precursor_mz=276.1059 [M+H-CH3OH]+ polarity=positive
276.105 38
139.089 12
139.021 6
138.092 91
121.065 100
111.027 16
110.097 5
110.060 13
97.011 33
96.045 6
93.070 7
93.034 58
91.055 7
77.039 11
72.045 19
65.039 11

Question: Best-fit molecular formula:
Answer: C16H21NO3S
Question: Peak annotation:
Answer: 138.092 C8H12NO+; 121.065 C8H9O+; 97.011 C5H5S+; 93.034 C6H5O+; 72.045 C3H6NO+
Question: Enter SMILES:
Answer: COC(=O)C1C2CCC(C2)C1NC(=O)CCc1ccsc1
Question: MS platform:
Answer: Bruker timsTOF Pro 2
Question: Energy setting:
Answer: 20/40/60 eV combined
Question: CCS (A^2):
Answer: 157.7
